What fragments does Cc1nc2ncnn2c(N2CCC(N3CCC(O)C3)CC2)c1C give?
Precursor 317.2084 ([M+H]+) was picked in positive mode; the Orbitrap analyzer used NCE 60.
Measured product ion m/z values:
67.054:81[C5H7+] 109.051:117 122.071:30 140.082:53 164.093:59[C7H10N5+] 176.093:999[C8H10N5+] 202.109:24[C10H12N5+] 230.140:69[C12H16N5+]
